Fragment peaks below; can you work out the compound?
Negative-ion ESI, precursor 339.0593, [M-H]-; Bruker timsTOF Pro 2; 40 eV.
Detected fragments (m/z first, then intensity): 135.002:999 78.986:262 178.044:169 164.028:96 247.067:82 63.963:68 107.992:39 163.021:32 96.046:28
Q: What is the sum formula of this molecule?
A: C13H16N4O3S2
Q: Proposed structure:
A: CN(CC(=O)NC1CCS(=O)(=O)C1)c1ncnc2ccsc12
Q: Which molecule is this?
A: N-(1,1-dioxo-1lambda6-thiolan-3-yl)-2-[methyl({thieno[3,2-d]pyrimidin-4-yl})amino]acetamide
